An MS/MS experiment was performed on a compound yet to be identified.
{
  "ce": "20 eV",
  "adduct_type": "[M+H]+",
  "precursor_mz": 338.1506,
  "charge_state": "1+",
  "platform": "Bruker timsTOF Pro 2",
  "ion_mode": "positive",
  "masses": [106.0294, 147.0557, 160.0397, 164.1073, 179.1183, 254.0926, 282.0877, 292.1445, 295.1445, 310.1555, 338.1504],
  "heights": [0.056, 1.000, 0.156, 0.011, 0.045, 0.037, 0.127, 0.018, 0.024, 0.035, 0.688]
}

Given [M+H]+, one obtains M = 338.1506 - 1.0073 = 337.1433 Da.
A 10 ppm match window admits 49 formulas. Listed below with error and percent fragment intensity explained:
C16H20FN3O4 -1.4 ppm, 84%
C19H19N3O3 +2.0 ppm, 100%
C14H20ClN7O +4.6 ppm, 99%
C13H20N7O2P +5.1 ppm, 90%
C12H16FN9O2 +6.6 ppm, 86%
Fragment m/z 292.1445 (C18H18N3O+) is derivable from C19H19N3O3 only; C14H20ClN7O lacks the atoms for it.
Selected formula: C19H19N3O3 (error +2.0 ppm, RDBE 12).
Fragment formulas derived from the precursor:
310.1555 C18H20N3O2+, loss of carbon monoxide (CO)
282.0877 C15H12N3O3+, loss of butene (C4H8)
254.0926 C14H12N3O2+, loss of C5H8O
147.0557 C8H7N2O+, loss of C11H13NO2
106.0294 C6H4NO+, loss of C13H16N2O2
Spectrum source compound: CC(C)(C)c1ccc(O)c(NC(=O)c2cc(-c3cccnc3)on2)c1, C19H19N3O3.
